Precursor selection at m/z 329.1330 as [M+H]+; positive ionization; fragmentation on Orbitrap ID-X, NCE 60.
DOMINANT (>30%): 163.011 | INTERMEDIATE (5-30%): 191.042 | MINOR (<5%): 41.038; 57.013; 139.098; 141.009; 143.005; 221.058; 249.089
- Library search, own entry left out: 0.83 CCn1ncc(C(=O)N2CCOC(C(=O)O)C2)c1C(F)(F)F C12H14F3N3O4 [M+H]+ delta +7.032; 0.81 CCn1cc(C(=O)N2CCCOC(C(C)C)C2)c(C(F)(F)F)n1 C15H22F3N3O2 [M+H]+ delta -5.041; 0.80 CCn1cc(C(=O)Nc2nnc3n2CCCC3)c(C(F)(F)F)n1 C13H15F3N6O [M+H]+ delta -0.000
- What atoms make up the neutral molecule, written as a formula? C13H15F3N6O
- Assign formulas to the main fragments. 191.042 C7H6F3N2O+; 163.011 C5H2F3N2O+
- SMILES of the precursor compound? c1(NC(=O)c2cn(CC)nc2C(F)(F)F)nnc(C)n1C1CC1
